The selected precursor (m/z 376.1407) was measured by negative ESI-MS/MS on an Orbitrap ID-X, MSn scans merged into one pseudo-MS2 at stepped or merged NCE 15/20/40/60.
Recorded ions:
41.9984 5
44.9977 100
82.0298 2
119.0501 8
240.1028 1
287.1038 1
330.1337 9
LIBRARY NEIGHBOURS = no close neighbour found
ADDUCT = [M+HCOO]-
CANDIDATE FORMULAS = C13H24F3NO3S (-1.2 ppm), C18H21NO5 (+1.6 ppm), C16H23F2NO2S (+2.2 ppm), C10H25N3O7S (+3.6 ppm); 21 CHNOPSFCl formulas within 5 ppm
FORMULA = C18H21NO5
FRAGMENTS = 330.1337 C18H20NO5-, 119.0501 C8H7O-, 44.9977 CHO2-
DIAGNOSTIC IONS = 41.9984 = cyanate
SMILES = CCOC(=O)N1CC2CC3(C(=O)c4ccccc4)CC(C1)C2(O)O3
